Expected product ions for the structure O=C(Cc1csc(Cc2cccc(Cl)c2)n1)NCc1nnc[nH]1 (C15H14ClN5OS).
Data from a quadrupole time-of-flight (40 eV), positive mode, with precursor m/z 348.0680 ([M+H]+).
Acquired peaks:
strong (>30%): 222.0142 [C11H9ClNS+] 99.0671 [C3H7N4+] 82.0402 [C3H4N3+] 250.0084 [C12H9ClNOS+]
medium (5-30%): 70.9951 249.0250 [C12H10ClN2S+] 251.0169 70.0400 [C2H4N3+] 138.0016 [C6H4NOS+] 125.0161 [C5H5N2S+]
